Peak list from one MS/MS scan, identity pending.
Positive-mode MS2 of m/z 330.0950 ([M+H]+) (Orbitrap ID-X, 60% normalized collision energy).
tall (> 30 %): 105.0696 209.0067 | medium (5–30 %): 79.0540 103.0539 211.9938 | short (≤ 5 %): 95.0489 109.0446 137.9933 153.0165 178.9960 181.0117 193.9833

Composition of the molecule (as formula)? C18H16FNO2S. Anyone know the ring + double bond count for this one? 11. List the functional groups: amide, methoxy, benzene ring, thiophene, aryl fluoride. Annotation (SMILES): COc1c(C(=O)NC(C)c2ccccc2)sc2cccc(F)c12.
